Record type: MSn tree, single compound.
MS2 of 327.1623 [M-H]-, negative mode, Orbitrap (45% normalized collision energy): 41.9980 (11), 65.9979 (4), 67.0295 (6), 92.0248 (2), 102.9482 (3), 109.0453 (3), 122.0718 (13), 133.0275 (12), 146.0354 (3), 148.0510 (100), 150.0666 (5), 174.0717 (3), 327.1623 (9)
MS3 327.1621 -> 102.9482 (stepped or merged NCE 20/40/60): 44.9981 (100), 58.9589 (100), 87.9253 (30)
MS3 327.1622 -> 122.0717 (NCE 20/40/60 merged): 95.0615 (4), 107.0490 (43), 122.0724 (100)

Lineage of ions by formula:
C18H20FN4O- -(C12H12FNO)-> C6H8N3-
Q: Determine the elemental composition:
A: C18H21FN4O
Q: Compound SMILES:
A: CCc1ncc(NC(=O)N2CCC(Cc3ccc(F)cc3)C2)cn1
